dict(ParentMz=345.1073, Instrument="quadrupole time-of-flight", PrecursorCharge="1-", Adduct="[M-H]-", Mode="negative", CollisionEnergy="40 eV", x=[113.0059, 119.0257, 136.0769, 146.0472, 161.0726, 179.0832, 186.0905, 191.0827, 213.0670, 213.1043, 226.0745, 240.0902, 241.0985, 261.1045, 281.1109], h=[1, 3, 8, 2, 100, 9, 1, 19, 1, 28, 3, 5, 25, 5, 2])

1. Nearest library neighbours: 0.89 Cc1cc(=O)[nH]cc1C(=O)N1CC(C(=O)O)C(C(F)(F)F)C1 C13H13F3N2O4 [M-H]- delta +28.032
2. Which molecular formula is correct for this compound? C15H17F3N2O4
3. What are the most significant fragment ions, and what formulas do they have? 261.1045 C14H14FN2O2-; 241.0985 C14H13N2O2-; 240.0902 C14H12N2O2-; 191.0827 C10H11N2O2-; 161.0726 C9H9N2O-; 136.0769 C8H10NO-
4. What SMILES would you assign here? CC(C)c1cc(C(=O)N2CC(C(=O)O)C(C(F)(F)F)C2)cc(O)n1
5. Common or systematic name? (3S,4S)-1-[2-hydroxy-6-(propan-2-yl)pyridine-4-carbonyl]-4-(trifluoromethyl)pyrrolidine-3-carboxylic acid
